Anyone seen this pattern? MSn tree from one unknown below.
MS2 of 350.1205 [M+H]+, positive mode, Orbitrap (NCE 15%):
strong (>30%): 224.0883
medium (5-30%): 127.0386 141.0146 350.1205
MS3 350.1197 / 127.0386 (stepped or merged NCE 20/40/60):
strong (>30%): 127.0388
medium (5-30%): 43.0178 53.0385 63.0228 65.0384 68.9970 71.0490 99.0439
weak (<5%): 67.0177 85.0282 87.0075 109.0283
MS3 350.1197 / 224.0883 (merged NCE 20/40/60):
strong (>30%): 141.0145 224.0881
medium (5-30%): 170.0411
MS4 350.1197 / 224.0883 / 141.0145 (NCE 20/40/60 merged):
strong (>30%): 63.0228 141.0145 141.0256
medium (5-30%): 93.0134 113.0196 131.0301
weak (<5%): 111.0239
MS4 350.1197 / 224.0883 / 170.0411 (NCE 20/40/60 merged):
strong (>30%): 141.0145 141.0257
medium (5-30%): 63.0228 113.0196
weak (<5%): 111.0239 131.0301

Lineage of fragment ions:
C18H18F2NO4+, minus C12H11F2NO gives C6H7O3+
C18H18F2NO4+, minus C6H6O3 gives C12H12F2NO+, minus C5H9N gives C7H3F2O+
C18H18F2NO4+, minus C6H6O3 gives C12H12F2NO+, minus C4H6 gives C8H6F2NO+
formula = C18H17F2NO4
smiles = Cc1cc(OC2CCN(C(=O)c3c(F)cccc3F)CC2)cc(=O)o1
